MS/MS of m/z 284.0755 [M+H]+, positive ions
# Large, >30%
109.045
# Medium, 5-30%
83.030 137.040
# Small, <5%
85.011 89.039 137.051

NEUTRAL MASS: 283.0678
CANDIDATE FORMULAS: C11H8F3N5O (+0.5 ppm), C7H13F4NO6 (+1.1 ppm), C13H14FNO3S (+1.3 ppm), C13H12ClF2N3 (-2.0 ppm), C13H11F2NO4 (+9.2 ppm); 33 CHNOPSFCl formulas within 10 ppm
FORMULA: C13H14FNO3S
FRAGMENTS: 137.040 C8H6FO+, 109.045 C7H6F+, 89.039 C7H5+
DIAGNOSTIC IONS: 109.045 = fluorobenzyl
SMILES: Cc1ccc(C(=O)NC2(C(=O)O)CCSC2)cc1F
NAME: 3-(3-fluoro-4-methylbenzamido)thiolane-3-carboxylic acid
INSTRUMENT: Bruker timsTOF Pro 2
COLLISION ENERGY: 60 eV
CCS: 159.4
